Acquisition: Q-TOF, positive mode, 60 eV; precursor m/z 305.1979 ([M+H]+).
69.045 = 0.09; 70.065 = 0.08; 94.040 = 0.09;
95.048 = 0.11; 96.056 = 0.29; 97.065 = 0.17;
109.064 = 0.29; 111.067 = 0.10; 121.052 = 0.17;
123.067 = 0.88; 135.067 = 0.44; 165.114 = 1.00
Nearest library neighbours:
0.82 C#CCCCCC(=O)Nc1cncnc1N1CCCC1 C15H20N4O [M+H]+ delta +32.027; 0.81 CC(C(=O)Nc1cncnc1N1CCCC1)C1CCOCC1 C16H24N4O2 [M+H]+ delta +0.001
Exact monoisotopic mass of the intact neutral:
304.1899
Candidate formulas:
C16H24N4O2 (+2.3 ppm), C15H29ClN2O2 (-3.7 ppm), C16H32OS2 (+3.8 ppm); 12 CHNOPSFCl formulas within 10 ppm
Deduce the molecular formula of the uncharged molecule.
C16H24N4O2
Hallmark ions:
70.065 = pyrrolinium (proline/pyrrolidine immonium)
Q: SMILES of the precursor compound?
O=C(CCC1CCCOC1)Nc1cncnc1N1CCCC1
